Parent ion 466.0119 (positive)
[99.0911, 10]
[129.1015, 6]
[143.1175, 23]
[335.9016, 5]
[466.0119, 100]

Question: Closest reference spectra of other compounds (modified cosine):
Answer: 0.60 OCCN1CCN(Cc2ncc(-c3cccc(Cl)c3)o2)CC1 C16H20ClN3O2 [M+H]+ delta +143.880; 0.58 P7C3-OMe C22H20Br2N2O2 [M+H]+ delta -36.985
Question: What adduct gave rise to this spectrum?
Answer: [M+H]+
Question: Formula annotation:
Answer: C19H21Br2N3O
Question: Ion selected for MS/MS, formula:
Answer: C19H22Br2N3O+
Question: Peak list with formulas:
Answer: 335.9016 C13H8Br2N+, 143.1175 C7H15N2O+, 129.1015 C6H13N2O+, 99.0911 C5H11N2+
Question: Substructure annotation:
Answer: alcohol, secondary amine, tertiary amine, benzene ring, indole, piperazine, aryl bromide
Question: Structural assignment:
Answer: OC(CN1CCNCC1)Cn1c2ccc(Br)cc2c2cc(Br)ccc21
Question: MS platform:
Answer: Orbitrap ID-X
Question: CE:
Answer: NCE 20%
